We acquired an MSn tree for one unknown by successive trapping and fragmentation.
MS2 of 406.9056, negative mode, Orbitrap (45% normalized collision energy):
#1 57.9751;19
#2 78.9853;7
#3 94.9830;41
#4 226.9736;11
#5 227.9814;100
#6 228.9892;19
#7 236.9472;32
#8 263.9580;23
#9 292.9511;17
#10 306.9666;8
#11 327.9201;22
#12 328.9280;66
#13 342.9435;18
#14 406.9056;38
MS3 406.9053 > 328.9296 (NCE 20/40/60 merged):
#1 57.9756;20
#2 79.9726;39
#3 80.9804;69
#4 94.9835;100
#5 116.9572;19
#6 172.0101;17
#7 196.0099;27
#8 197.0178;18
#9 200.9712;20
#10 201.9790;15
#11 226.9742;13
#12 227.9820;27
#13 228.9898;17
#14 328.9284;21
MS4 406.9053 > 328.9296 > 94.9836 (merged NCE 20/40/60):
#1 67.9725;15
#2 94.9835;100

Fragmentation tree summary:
C12H8ClN2O4S4- -(CH2O2S)-> C11H6ClN2O2S3-
adduct: [M-H]-
formula: C12H9ClN2O4S4
name: 5-CHLORO-N-(2-METHANESULFONYL-1,3-BENZOTHIAZOL-6-YL)THIOPHENE-2-SULFONAMIDE
smiles: CS(=O)(=O)c1nc2ccc(NS(=O)(=O)c3ccc(Cl)s3)cc2s1
